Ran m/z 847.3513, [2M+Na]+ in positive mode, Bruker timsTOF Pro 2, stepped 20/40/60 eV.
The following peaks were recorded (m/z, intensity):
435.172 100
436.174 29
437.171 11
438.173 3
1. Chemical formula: C23H28N2O3S
2. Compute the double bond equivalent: 11
